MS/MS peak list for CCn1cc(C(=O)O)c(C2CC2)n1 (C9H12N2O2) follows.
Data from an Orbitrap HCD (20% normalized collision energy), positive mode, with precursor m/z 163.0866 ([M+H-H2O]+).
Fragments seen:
80.0495 24
107.0607 27
108.0808 10
135.0558 60
135.0921 59
163.0872 100
